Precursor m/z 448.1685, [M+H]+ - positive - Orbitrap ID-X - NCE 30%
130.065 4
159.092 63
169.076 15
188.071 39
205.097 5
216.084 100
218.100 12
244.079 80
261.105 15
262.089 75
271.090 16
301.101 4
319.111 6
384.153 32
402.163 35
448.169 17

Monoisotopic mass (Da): 447.1617
Molecular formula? C25H25N3O3S
Give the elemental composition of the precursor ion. C25H26N3O3S+
Give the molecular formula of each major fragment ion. 244.079 C14H14NOS+; 216.084 C13H14NS+; 159.092 C10H11N2+
Enter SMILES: CC(C)c1ccc(-c2nc(CC(=O)NC(Cc3c[nH]c4ccccc34)C(=O)O)cs2)cc1
